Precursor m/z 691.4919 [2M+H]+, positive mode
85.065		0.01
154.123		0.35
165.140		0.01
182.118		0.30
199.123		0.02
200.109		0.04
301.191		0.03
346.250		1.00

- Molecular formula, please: C20H31N3O2
- Which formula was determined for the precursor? C40H63N6O4+
- Assign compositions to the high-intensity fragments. 346.250 C20H32N3O2+; 200.109 C13H14NO+; 182.118 C10H16NO2+; 154.123 C9H16NO+
- Proposed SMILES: Cc1cc(CN(C)C)cc(NC(=O)C2CCCN2C(=O)C(C)(C)C)c1
- What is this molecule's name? N-{3-[(dimethylamino)methyl]-5-methylphenyl}-1-(2,2-dimethylpropanoyl)pyrrolidine-2-carboxamide
- Instrument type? Bruker timsTOF Pro 2
- Energy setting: stepped 20/40/60 eV
- Collision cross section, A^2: 259.8
